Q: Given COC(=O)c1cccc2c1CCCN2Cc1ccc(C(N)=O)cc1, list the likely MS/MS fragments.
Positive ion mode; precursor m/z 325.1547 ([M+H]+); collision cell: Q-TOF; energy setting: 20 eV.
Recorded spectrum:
    add_peak(191.0947, 100.0) C11H13NO2+
    add_peak(293.1290, 29.6) C18H17N2O2+
    add_peak(190.0870, 29.5) C11H12NO2+
    add_peak(134.0608, 23.9) C8H8NO+
    add_peak(325.1550, 23.5) C19H21N2O3+
    add_peak(308.1287, 5.7) C19H18NO3+
    add_peak(106.0663, 3.8) C7H8N+
    add_peak(160.0769, 3.3) C10H10NO+
    add_peak(159.0686, 2.1) C10H9NO+
